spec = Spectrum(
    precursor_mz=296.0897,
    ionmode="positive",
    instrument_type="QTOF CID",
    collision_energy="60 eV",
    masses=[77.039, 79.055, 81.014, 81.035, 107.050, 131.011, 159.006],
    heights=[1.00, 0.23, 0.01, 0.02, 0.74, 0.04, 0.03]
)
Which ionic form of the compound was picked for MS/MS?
[M+H]+
What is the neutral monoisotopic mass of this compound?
295.0820
Calculated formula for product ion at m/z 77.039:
C6H5+
Formula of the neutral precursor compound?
C15H12F3NO2
Hydrogen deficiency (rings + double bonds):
9
Detected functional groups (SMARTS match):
amide; phenol; benzene ring; aryl fluoride
Structure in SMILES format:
CN(Cc1cccc(O)c1)C(=O)c1ccc(F)c(F)c1F
